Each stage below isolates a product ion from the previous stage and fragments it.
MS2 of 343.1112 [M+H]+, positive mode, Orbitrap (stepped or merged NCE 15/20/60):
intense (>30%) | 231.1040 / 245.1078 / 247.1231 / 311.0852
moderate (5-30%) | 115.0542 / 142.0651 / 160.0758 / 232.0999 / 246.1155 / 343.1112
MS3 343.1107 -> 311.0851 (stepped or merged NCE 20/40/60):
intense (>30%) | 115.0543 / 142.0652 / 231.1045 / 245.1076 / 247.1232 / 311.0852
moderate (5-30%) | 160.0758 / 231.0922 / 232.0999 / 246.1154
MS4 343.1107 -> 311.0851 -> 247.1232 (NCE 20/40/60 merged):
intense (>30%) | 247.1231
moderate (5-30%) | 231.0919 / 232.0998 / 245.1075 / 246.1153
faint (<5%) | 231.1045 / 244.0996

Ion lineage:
C18H19N2O3S+ -(CH4O)-> C17H15N2O2S+
Formula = C18H18N2O3S
Smiles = COCc1ccccc1NS(=O)(=O)c1cccc2cc(C)cnc12
